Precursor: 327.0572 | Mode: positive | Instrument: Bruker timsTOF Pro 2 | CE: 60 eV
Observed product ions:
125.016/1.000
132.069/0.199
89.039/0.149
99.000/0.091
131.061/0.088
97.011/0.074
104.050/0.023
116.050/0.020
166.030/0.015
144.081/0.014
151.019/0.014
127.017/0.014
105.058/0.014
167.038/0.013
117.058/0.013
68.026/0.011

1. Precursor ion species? [M+H]+
2. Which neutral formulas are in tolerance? C14H15ClN2O3S (+2.2 ppm), C11H19Cl2F3OS (+4.1 ppm), C10H15ClN2O8 (-5.4 ppm), C15H7F5N2O (+6.3 ppm); 106 CHNOPSFCl formulas within 10 ppm
3. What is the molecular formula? C14H15ClN2O3S
4. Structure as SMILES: O=S1(=O)CCCC1Cc1nc(Cc2ccccc2Cl)no1
5. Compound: 2-({3-[(2-chlorophenyl)methyl]-1,2,4-oxadiazol-5-yl}methyl)-1lambda6-thiolane-1,1-dione
